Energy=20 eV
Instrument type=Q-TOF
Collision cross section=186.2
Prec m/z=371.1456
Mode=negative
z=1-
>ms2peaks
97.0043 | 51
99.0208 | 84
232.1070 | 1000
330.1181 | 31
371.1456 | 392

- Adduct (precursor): [M-H]-
- Possible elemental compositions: C15H19F3N6O2 (+1.9 ppm), C20H22ClFN4 (+3.2 ppm), C14H29O9P (-5.5 ppm); 94 CHNOPSFCl formulas within 10 ppm
- Suggest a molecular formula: C15H19F3N6O2
- What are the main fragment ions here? 330.1181 C13H15F3N5O2-, 232.1070 C10H13F3N3-
- Structure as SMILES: Cc1noc(CNC(=O)N(C)CC2CCc3nc(C(F)(F)F)cn3C2)n1
